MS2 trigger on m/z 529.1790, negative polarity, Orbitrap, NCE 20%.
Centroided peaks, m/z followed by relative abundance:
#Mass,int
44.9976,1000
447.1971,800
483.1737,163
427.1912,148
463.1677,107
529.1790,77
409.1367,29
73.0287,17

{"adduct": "[M+HCOO]-", "candidate_formulas": "C18H36ClF3N2O3S2 (0.0 ppm), C14H29F5N8OS2 (-3.7 ppm), C25H31ClF2O5 (-4.2 ppm), C16H36Cl2FN4O5P (+4.9 ppm); 162 CHNOPSFCl formulas within 5 ppm", "formula": "C25H31ClF2O5", "fragments": "483.1737 C25H30ClF2O5-, 447.1971 C25H29F2O5-, 44.9976 CHO2-", "class": "Steroids and steroid derivatives / Pregnane steroids", "groups": "ester; ketone; alcohol; steroid-type tetracycle", "smiles": "CCC(=O)OC1(C(=O)CCl)C(C)CC2C3CC(F)C4=CC(=O)C=CC4(C)C3(F)C(O)CC21C", "name": "Halobetasol propionate"}
